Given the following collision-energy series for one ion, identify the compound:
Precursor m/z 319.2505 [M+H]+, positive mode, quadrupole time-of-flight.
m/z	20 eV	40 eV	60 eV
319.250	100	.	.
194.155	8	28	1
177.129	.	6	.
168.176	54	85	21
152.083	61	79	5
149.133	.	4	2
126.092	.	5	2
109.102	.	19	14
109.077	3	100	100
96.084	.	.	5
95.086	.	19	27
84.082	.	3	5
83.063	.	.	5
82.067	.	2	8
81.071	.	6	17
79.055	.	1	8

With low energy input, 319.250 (C18H31N4O+) is the prominent product ion; with high energy input, 109.077 (C6H9N2+) is.
{"fragments": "194.155 C12H20NO+; 168.176 C11H22N+; 152.083 C7H10N3O+; 109.102 C8H13+; 109.077 C6H9N2+; 95.086 C7H11+; 81.071 C6H9+", "formula": "C18H30N4O", "smiles": "Cn1ccc(CCNC(=O)N2CCCC3(CCCCC3)CC2)n1"}
